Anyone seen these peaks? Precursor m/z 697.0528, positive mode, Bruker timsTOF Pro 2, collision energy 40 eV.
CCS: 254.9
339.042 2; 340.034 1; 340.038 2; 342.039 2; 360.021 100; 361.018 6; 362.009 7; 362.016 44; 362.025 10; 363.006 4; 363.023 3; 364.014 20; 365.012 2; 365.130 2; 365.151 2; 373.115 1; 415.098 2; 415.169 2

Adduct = [2M+Na]+
Formula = C13H17Cl2NO3S
